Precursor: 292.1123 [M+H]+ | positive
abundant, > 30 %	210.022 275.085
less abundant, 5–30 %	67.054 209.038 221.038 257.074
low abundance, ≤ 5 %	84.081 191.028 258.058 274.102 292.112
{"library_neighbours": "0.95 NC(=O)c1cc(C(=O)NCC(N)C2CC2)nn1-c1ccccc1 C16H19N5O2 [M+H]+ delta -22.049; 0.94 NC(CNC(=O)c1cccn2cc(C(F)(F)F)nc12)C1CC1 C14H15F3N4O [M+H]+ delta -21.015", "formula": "C14H17N3O2S", "groups": "amide; primary amine; furan; thiazole", "smiles": "Cc1ccc(-c2nc(C(=O)NCC(N)C3CC3)cs2)o1", "instrument": "Orbitrap ID-X", "collision_energy": "NCE 20"}
